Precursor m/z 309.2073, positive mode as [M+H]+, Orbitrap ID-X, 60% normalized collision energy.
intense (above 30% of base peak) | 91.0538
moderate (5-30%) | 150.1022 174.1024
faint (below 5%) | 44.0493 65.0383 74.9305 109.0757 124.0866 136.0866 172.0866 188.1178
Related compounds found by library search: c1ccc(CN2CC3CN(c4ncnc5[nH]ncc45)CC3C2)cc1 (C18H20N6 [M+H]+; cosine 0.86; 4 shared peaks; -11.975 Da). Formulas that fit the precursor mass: C19H24N4 (-0.2 ppm), C16H33FS2 (-2.4 ppm), C16H25FN4O (-3.9 ppm), C18H28O4 (+4.1 ppm); 8 CHNOPSFCl formulas within 5 ppm. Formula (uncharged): C19H24N4. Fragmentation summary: 174.1024 C10H12N3+; 150.1022 C8H12N3+; 91.0538 C7H7+. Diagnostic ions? 91.0538 = benzyl/tropylium. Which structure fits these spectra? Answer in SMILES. c1ccc(CN2CC3CN(c4nc(C)cc(C)n4)CC3C2)cc1.
